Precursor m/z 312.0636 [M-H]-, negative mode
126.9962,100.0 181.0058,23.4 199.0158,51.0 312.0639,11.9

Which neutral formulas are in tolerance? C10H14F3N3O3S (+0.3 ppm), C21H9F2N (+1.8 ppm), C14H16ClNO5 (-2.6 ppm), C10H11F4N3O4 (+7.4 ppm); 61 CHNOPSFCl formulas within 10 ppm. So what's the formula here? C14H16ClNO5. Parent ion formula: C14H15ClNO5-. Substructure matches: carboxylic acid; amide; benzene ring; morpholine; aryl chloride. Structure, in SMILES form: OC(=O)C1COCCN1C(=O)C(C)Oc1ccccc1Cl. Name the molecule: 4-[2-(2-chlorophenoxy)propanoyl]morpholine-3-carboxylic acid. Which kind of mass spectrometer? Bruker timsTOF Pro 2. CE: 20 eV. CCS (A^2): 252.1.
